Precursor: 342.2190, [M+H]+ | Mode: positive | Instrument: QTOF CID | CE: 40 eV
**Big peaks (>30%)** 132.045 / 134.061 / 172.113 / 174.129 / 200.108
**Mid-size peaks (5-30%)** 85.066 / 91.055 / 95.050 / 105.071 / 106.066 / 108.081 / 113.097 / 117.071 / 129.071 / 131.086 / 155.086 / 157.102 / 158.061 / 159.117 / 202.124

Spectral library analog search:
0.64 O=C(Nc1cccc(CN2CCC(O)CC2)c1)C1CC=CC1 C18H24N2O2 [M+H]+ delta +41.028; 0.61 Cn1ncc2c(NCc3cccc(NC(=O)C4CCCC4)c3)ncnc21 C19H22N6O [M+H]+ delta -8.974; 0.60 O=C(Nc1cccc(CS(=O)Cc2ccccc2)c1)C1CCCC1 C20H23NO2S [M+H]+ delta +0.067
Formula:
C20H27N3O2
Which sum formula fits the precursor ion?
C20H28N3O2+
Substructure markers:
91.055 = benzyl/tropylium
Count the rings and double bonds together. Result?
9
Top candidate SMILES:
CCOC1(C(=O)Nc2cccc(Cn3nc(C)cc3C)c2)CCCC1
